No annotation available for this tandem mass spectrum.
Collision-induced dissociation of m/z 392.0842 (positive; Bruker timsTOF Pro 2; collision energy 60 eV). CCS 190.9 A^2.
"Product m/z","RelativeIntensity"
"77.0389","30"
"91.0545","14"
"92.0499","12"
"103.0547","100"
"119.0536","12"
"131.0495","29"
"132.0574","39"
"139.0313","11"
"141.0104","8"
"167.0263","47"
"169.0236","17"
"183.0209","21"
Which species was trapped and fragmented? [M+H]+. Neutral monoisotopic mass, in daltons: 391.0757. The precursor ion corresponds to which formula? C18H19ClN3O3S+. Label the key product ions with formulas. 167.0263 C9H8ClO+, 131.0495 C9H7O+, 103.0547 C8H7+, 91.0545 C7H7+, 77.0389 C6H5+. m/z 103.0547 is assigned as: C8H7+. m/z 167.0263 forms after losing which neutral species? C9H11N3O2S. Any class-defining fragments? 91.0545 = benzyl/tropylium; 77.0389 = phenyl. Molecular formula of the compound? C18H18ClN3O3S. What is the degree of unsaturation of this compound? 11. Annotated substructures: nitrile, sulfonamide, benzene ring, pyridine, aryl chloride. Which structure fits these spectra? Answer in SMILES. CC1Cc2cc(S(=O)(=O)N(CCC#N)Cc3ccccn3)cc(Cl)c2O1.
